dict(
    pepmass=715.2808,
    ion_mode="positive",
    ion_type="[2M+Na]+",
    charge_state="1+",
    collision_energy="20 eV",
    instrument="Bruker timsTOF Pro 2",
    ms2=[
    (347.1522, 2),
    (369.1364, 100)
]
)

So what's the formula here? C17H22N4O2S
